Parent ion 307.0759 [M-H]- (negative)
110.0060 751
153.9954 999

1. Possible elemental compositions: C14H16N2O4S (+0.3 ppm), C12H10F2N6O2 (-0.5 ppm), C17H13ClN4 (+1.0 ppm); 36 CHNOPSFCl formulas within 5 ppm
2. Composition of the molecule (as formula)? C14H16N2O4S
3. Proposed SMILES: CCCCN1C(=O)CC(Sc2ncccc2C(=O)O)C1=O
4. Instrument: Orbitrap ID-X
5. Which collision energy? stepped or merged NCE 15/20/60
